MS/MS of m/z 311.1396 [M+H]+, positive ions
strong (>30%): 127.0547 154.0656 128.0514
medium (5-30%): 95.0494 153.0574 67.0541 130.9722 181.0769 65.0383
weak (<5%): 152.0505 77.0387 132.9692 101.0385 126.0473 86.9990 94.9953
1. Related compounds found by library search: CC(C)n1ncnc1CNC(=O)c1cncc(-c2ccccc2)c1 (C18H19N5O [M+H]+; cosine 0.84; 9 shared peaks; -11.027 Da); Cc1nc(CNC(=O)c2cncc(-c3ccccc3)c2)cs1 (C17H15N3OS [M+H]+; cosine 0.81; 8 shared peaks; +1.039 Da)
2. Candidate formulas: C18H18N2O3 (+1.9 ppm), C16H23O4P (-3.5 ppm), C10H22N4O5S (+4.0 ppm), C17H23ClO3 (-4.0 ppm), C13H24FO5P (-7.1 ppm); 40 CHNOPSFCl formulas within 10 ppm
3. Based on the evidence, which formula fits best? C18H18N2O3
4. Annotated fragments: 181.0769 C12H9N2+; 154.0656 C11H8N+; 153.0574 C11H7N+; 152.0505 C11H6N+; 95.0494 C6H7O+; 77.0387 C6H5+; 67.0541 C5H7+; 65.0383 C5H5+
5. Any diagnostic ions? 77.0387 = phenyl
6. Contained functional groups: carboxylic acid, amide, benzene ring, pyridine
7. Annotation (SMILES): O=C(NC1CCCC1C(=O)O)c1cccc(-c2ccccc2)n1
8. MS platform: Bruker timsTOF Pro 2
9. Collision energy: 60 eV
10. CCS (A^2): 176.1
